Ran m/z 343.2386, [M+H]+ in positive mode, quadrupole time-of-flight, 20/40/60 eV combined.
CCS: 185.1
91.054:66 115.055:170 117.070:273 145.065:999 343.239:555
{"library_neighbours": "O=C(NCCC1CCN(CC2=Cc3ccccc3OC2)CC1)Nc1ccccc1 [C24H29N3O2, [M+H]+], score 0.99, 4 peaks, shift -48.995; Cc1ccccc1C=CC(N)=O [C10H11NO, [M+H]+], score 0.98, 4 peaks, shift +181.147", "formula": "C21H30N2O2", "fragments": "145.065 C10H9O+; 117.070 C9H9+; 115.055 C9H7+; 91.054 C7H7+", "diagnostic_ions": "91.054 = benzyl/tropylium", "smiles": "O=C(c1ccc2c(c1)CCC2)N1CCC(CCN2CCOCC2)CC1"}
